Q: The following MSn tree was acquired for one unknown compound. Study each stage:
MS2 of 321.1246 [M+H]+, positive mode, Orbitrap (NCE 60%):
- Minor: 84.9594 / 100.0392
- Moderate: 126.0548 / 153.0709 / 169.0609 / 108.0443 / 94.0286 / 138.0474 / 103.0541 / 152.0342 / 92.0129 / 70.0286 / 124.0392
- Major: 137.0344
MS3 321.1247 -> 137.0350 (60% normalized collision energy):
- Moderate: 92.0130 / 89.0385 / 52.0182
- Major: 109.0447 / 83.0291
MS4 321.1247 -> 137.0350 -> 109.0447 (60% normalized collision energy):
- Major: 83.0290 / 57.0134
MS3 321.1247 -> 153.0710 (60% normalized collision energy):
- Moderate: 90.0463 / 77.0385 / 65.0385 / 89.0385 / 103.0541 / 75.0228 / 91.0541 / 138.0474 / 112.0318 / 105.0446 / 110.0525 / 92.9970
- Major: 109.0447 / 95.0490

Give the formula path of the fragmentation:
C16H18FN2O4+ -(C10H13FO2)-> C6H5N2O2+
C16H18FN2O4+ -(C7H8N2O3)-> C9H10FO+
State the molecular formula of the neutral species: C16H17FN2O4
Structure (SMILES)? COc1ccc(C(C)NC(=O)c2c[nH]c(=O)cc2OC)cc1F
